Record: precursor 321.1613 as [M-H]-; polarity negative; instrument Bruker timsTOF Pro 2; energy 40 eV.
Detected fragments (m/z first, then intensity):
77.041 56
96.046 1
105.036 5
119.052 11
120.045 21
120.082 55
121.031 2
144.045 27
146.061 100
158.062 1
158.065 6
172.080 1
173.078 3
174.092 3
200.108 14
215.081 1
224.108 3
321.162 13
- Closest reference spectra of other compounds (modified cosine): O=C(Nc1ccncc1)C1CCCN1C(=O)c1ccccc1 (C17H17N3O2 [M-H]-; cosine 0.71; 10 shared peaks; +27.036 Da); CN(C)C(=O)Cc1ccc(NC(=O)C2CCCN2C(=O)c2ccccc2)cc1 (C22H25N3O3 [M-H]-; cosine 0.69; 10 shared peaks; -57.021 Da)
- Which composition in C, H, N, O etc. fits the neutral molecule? C20H22N2O2
- Note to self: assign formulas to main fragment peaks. 200.108 C13H14NO-, 146.061 C9H8NO-, 144.045 C9H6NO-, 120.082 C8H10N-, 120.045 C7H6NO-, 119.052 C8H7O-, 105.036 C7H5O-, 77.041 C6H5-
- SMILES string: CCc1ccccc1NC(=O)C1CCCN1C(=O)c1ccccc1
